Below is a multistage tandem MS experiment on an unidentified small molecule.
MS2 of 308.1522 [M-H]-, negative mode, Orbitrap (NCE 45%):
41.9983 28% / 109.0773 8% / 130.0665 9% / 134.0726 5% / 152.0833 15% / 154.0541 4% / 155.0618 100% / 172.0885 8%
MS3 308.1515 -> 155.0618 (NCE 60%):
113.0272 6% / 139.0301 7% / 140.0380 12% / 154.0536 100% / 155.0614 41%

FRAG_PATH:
C17H18N5O- -(C7H11N3O)-> C10H7N2-
Formula: C17H19N5O
Smiles: Cc1[nH]c2ccccc2c1C=NNC(=O)c1cc(C(C)C)[nH]n1
